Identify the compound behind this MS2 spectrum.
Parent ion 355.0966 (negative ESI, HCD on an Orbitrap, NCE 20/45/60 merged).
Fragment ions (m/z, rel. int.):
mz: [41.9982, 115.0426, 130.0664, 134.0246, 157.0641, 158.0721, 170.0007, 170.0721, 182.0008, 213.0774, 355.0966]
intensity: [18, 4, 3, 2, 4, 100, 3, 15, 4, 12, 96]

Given [M-H]-, one obtains M = 355.0966 + 1.0073 = 356.1039 Da.
Taking C18H17ClN4O2 from the 53 candidates at 5 ppm (-0.4 ppm error, RDBE 12).
Major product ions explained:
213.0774 C11H9N4O-, loss of C7H7ClO
170.0721 C10H8N3-, loss of C8H8ClNO2
158.0721 C9H8N3-, loss of C9H8ClNO2
157.0641 C9H7N3-, loss of C9H9ClNO2
41.9982 CNO-, loss of C17H16ClN3O; cyanate
Fragments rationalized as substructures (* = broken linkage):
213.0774 *C(=O)NCCc1nc(-c2ccccc2)n[nH]1
170.0721 *CCc1nc(-c2ccccc2)n[nH]1
158.0721 *Cc1nc(-c2ccccc2)n[nH]1
157.0641 *Cc1nc(-c2ccccc2)n[nH]1
Compound: COc1cc(Cl)cc(C(=O)NCCc2nc(-c3ccccc3)n[nH]2)c1; Formula: C18H17ClN4O2
